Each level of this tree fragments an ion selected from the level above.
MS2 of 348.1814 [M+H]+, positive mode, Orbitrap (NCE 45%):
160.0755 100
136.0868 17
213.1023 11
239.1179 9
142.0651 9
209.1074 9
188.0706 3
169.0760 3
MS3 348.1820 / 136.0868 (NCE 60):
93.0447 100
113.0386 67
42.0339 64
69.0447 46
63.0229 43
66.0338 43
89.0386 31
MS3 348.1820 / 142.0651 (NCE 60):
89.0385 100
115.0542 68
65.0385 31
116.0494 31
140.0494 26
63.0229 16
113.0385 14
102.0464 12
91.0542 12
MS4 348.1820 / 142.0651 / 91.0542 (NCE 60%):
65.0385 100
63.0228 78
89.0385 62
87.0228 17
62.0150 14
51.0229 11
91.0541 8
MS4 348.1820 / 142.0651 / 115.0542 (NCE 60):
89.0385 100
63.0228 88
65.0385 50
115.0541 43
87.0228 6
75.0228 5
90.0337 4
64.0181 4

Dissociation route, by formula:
C20H22N5O+, minus C13H12N2O gives C7H10N3+
C20H22N5O+, minus C10H14N4O gives C10H8N+, minus C3HN gives C7H7+
C20H22N5O+, minus C10H14N4O gives C10H8N+, minus CHN gives C9H7+
FORMULA: C20H21N5O
SMILES: c1cc(N2CCN(C(=O)c3ccc4cc(C)ccc4n3)CC2)nc(C)n1
